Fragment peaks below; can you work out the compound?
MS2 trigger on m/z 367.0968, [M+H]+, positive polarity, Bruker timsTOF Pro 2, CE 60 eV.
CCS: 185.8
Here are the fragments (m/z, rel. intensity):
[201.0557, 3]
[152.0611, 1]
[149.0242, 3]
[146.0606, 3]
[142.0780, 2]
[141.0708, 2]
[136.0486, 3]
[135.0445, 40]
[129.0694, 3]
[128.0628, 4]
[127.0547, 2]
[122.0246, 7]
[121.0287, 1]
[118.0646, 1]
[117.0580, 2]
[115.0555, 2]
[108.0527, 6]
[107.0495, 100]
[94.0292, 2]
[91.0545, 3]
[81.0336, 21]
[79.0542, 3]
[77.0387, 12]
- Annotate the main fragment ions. 146.0606 C9H8NO+, 135.0445 C8H7O2+, 122.0246 C6H4NO2+, 107.0495 C7H7O+, 91.0545 C7H7+, 81.0336 C5H5O+, 77.0387 C6H5+
- Seeing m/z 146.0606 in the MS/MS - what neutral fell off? C7H11NO5S
- Hallmark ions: 91.0545 = benzyl/tropylium, 77.0387 = phenyl
- What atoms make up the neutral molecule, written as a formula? C16H18N2O6S
- Resolved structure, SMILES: CN(Cc1ccc(C(=O)O)cc1)C(=O)c1ccc(CNS(C)(=O)=O)o1
